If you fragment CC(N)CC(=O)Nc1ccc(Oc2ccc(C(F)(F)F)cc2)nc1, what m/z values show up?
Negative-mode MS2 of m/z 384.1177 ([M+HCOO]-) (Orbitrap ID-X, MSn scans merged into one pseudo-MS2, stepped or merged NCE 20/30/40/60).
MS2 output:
intense (above 30% of base peak): m/z 338.112
moderate (5-30%): m/z 108.032 226.047 253.059
faint (below 5%): m/z 161.022
